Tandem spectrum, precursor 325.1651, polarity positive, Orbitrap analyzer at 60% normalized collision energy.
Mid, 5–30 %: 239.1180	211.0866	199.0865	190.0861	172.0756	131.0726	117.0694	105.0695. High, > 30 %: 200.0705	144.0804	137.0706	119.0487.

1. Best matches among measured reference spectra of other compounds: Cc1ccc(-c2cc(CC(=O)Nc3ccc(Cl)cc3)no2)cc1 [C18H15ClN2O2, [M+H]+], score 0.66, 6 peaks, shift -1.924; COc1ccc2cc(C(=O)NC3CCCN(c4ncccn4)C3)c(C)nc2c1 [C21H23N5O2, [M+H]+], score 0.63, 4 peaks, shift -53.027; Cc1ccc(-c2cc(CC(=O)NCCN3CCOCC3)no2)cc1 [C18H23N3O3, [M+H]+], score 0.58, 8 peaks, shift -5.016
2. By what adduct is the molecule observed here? [M+H]+
3. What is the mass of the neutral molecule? 324.1586
4. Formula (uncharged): C18H20N4O2
5. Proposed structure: Cc1ccc(-c2cc(CC(=O)NCCCn3ccnc3)no2)cc1
